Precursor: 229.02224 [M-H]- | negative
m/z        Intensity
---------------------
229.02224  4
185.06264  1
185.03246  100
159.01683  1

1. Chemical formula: C9H5F3N2O2
2. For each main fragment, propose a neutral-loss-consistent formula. 185.03246 C8H4F3N2-
3. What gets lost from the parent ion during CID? CO2 (carbon dioxide) to 185.03246
4. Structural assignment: O=C(O)c1ccn2cc(C(F)(F)F)nc2c1
5. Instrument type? Orbitrap ID-X
6. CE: NCE 30
